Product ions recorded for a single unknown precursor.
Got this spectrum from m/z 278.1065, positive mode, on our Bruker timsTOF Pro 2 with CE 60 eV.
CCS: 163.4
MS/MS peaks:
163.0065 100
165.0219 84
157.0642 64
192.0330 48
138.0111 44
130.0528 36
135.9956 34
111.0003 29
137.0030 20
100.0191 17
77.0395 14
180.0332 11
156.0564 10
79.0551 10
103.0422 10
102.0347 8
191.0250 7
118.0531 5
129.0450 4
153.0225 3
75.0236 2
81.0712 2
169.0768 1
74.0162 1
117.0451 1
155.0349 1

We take [M+H]+, so the intact neutral weighs 278.1065 - 1.0073 = 277.0992 Da.
25 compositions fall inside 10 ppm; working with C14H16ClN3O (+3.7 ppm; RDBE 8).
Fragment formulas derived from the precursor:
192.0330 C9H7ClN3+, loss of C5H10O
165.0219 C8H6ClN2+, loss of C6H11NO
163.0065 C8H4ClN2+, loss of C6H13NO
130.0528 C8H6N2+, loss of C6H11ClNO
77.0395 C6H5+, loss of C8H12ClN3O; phenyl
Annotation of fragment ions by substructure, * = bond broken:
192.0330 *CNc1ncnc2cc(Cl)ccc12
165.0219 *c1ncnc2cc(Cl)ccc12
163.0065 *c1ncnc2cc(Cl)ccc12
130.0528 *c1ccc2c(*)ncnc2c1
Formula C14H16ClN3O - structure OCC1(CCNc2ncnc3cc(Cl)ccc23)CC1.
